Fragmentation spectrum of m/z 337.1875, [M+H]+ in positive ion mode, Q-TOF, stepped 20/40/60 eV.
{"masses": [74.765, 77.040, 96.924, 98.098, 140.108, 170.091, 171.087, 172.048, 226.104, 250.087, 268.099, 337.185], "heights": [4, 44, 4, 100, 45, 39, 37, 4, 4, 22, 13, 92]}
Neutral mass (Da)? 336.1798. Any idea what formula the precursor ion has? C16H25N4O4+. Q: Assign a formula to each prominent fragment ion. 140.108 C8H14NO+, 98.098 C6H12N+, 77.040 C6H5+. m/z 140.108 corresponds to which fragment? C8H14NO+. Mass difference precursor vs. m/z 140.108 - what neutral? C8H11N3O3. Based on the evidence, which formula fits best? C16H24N4O4. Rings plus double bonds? 7. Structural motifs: amide. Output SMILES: CC(=O)NC(CC1CCC1)C(=O)N1CC(OCc2nc(C)no2)C1.
